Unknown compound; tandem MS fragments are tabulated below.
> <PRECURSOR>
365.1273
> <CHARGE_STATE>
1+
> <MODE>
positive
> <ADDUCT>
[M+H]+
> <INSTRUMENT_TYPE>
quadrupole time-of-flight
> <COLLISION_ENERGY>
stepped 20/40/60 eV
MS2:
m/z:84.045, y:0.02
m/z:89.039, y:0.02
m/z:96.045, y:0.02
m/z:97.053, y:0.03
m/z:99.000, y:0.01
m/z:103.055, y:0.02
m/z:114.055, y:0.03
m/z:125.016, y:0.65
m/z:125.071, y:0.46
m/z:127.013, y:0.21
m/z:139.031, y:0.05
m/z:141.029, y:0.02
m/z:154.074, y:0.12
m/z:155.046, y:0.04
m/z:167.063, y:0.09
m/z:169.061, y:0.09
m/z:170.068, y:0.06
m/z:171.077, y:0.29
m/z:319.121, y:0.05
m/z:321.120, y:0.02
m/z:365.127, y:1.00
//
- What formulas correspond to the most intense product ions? 171.077 C7H11N2O3+, 125.071 C6H9N2O+, 125.016 C7H6Cl+
- Label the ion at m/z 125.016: C7H6Cl+
- Hallmark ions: 125.016 = chlorobenzyl
- What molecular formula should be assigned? C18H21ClN2O4
- Unsaturation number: 9
- Groups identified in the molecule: ester; benzene ring; pyrimidine; aryl chloride
- Structure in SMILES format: CC(C)C(C(=O)OCc1cc(=O)n(C)c(=O)n1C)c1ccc(Cl)cc1
